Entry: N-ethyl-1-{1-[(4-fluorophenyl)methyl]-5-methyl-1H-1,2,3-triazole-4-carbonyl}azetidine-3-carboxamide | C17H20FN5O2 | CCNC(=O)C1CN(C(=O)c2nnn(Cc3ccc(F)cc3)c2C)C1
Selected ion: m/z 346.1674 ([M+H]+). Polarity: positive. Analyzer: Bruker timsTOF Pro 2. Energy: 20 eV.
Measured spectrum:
82.065 (4, C5H8N+), 100.076 (9, C5H10NO+), 109.045 (90, C7H6F+), 111.092 (3, C6H11N2+), 112.076 (3, C6H10NO+), 129.102 (4, C6H13N2O+), 130.086 (11), 155.082 (5, C7H11N2O2+), 162.072 (10), 190.067 (41), 191.098 (13), 192.082 (4), 195.114 (6), 218.073 (9, C11H9FN3O+), 219.094 (6), 247.099 (10, C12H12FN4O+), 289.127 (11), 290.168 (5), 318.162 (6), 346.168 (100, C17H21FN5O2+)
